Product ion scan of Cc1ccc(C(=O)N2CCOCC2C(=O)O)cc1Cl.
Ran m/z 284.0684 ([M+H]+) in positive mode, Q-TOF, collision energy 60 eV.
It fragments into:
strong (>30%): 89.0389 [C7H5+] 125.0160 [C7H6Cl+]
medium (5-30%): 90.0467 [C7H6+] 98.9999 153.0108 [C8H6ClO+]
weak (<5%): 153.0223
